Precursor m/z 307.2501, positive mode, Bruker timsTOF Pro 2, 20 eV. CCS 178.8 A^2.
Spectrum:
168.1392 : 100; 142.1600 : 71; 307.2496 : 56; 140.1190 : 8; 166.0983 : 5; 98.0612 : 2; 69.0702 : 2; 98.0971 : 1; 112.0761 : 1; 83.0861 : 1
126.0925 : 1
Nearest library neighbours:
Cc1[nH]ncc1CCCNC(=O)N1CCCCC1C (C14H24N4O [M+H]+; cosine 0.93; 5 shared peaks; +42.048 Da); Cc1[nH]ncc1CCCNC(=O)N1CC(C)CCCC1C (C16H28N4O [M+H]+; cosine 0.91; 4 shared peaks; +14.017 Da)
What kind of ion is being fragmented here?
[M+H]+
Empirical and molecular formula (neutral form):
C17H30N4O
Which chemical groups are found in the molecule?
urea, pyrrolidine, pyrazole
Top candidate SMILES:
CC(C)(C)CC1CCCN1C(=O)NCCCc1cn[nH]c1C
